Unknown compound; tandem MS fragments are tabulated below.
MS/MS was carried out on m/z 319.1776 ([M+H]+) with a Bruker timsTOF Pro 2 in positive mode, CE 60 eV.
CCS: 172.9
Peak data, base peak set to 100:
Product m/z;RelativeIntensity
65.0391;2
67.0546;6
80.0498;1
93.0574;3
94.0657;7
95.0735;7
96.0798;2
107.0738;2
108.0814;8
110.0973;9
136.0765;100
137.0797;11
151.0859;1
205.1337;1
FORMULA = C16H22N4O3
SMILES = Cc1cc(C(=O)NC2COCC2Oc2cnn(C)c2)c(C)n1C
